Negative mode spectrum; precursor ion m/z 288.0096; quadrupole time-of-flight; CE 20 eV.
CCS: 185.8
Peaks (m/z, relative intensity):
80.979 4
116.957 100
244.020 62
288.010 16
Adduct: [M-H]-
Candidate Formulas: C11H12ClNO4S (-2.4 ppm), C11H10Cl2FN3O (-5.6 ppm), C10H9FNO6P (+6.0 ppm), C9H3N7O5 (-9.3 ppm); 52 CHNOPSFCl formulas within 10 ppm
Formula: C11H12ClNO4S
Fragments: 244.020 C10H11ClNO2S-, 116.957 C4H2ClS-, 80.979 C4HS-
Groups: carboxylic acid, amide, morpholine, thiophene, aryl chloride
Smiles: c1cc(Cl)sc1C(=O)N1CCOCC1CC(=O)O
